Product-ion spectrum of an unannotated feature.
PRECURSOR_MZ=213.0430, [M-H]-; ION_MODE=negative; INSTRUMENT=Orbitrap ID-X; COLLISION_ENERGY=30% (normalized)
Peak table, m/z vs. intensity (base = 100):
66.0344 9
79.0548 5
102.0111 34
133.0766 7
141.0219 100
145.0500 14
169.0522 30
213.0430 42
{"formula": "C9H11ClN2O2", "groups": "carboxylic acid, pyrazole, aryl chloride", "smiles": "CC(C(=O)O)n1cc(Cl)c(C2CC2)n1"}
